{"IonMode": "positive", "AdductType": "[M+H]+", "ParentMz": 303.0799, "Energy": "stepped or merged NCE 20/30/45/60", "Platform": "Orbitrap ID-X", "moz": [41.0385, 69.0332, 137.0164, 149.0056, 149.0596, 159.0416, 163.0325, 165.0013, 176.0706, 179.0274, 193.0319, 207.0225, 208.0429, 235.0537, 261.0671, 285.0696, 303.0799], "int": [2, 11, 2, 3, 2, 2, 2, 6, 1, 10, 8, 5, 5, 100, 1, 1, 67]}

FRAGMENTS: 235.0537 C11H11N2O2S+; 207.0225 C9H7N2O2S+; 179.0274 C8H7N2OS+; 69.0332 C4H5O+
FORMULA: C15H14N2O3S
RDBE: 10
GROUPS: amide; benzene ring; thiazole
SMILES: c12cc(-c3csc(NC(=O)C4CC4)n3)ccc1OCCO2
